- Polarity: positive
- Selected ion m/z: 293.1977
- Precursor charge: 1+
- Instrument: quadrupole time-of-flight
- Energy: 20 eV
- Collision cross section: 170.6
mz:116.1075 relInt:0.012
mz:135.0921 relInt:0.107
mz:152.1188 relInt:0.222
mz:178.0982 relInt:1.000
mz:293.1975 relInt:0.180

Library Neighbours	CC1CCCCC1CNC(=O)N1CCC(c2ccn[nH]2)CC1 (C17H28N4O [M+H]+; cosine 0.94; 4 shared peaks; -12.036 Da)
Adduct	[M+H]+
Candidate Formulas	C15H24N4O2 (+1.7 ppm), C13H29N2O3P (-4.0 ppm), C10H25ClN8 (+4.6 ppm), C8H21FN10O (+7.0 ppm); 10 CHNOPSFCl formulas within 10 ppm
Formula	C15H24N4O2
Smiles	COCC(NC(=O)NCc1cccc(N(C)C)n1)C1CC1
Name	3-(1-cyclopropyl-2-methoxyethyl)-1-{[6-(dimethylamino)pyridin-2-yl]methyl}urea
